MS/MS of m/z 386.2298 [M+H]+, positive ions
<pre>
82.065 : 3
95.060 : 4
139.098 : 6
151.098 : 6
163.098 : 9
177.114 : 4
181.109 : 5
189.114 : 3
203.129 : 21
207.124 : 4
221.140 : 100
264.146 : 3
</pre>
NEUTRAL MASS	385.2226
CANDIDATE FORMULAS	C19H27N7O2 (-0.3 ppm), C17H37FNO3PS (+2.4 ppm), C21H36ClNOS (+5.0 ppm), C12H32FN9S2 (+5.0 ppm); 23 CHNOPSFCl formulas within 5 ppm
FORMULA	C19H27N7O2
SMILES	c1nccn1C1CC(C(=O)NCC2CC(O)CN2c2cc(N(C)C)ncn2)C1
INSTRUMENT	Orbitrap ID-X
COLLISION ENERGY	NCE 60%
